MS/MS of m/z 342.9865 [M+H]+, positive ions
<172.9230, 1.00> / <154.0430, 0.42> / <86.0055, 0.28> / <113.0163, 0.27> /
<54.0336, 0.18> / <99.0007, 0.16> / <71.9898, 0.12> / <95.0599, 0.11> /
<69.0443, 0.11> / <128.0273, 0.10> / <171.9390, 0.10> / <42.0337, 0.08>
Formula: C11H11BrN4O2S
Fragments: 172.9230 C5H2BrO2+; 171.9390 C5H3BrNO+; 154.0430 C6H8N3S+; 128.0273 C4H6N3S+; 113.0163 C4H5N2S+; 99.0007 C3H3N2S+; 69.0443 C3H5N2+; 54.0336 C3H4N+
Smiles: Cc1nnc(N2CC(NC(=O)c3ccc(Br)o3)C2)s1
Instrument: Orbitrap ID-X
Collision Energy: 60% (normalized)
